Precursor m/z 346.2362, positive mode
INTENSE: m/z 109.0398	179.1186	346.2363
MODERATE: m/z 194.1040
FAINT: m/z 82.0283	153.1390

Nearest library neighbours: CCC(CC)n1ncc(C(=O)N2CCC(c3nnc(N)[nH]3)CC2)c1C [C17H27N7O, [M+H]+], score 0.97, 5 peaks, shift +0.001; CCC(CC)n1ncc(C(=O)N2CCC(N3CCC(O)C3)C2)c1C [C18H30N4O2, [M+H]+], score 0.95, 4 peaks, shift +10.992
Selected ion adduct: [M+H]+
Mass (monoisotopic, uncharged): 345.2277
Which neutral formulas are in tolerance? C15H32N5O2P (-1.3 ppm), C17H27N7O (+3.5 ppm), C21H31NO3 (-4.3 ppm); 16 CHNOPSFCl formulas within 10 ppm
Formula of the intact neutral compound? C17H27N7O
What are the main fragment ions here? 194.1040 C8H12N5O+, 179.1186 C10H15N2O+, 109.0398 C5H5N2O+
Which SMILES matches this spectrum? CCC(CC)n1ncc(C(=O)N2CCCC(c3n[nH]c(N)n3)C2)c1C
Instrument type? Bruker timsTOF Pro 2
CE: stepped 20/40/60 eV
CCS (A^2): 187.7
